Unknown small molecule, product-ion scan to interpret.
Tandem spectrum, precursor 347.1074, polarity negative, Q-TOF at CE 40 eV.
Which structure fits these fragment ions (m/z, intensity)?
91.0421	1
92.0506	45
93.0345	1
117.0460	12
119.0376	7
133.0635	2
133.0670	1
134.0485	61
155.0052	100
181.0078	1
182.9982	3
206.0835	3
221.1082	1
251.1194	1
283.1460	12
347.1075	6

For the [M-H]- case the neutral comes to 347.1074 + 1.0073 = 348.1147 Da.
Formula: C17H20N2O4S, +0.9 ppm, RDBE 9 (one of 90 candidates at 10 ppm).
Fragment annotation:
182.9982 C7H5NO3S-, loss of C10H14NO
155.0052 C6H5NO2S-, loss of C11H14NO2
119.0376 C7H5NO-, loss of C10H14NO3S
92.0506 C6H6N-, loss of C11H13NO4S
Conclusion: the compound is COCC(C)(NC(=O)c1ccc(S(N)(=O)=O)cc1)c1ccccc1, formula C17H20N2O4S.
